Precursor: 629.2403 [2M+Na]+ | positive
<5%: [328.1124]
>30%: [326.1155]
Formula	C12H21N3O4S
Rdbe	4
Instrument	Bruker timsTOF Pro 2
Collision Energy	stepped 20/40/60 eV
Ccs	241.3
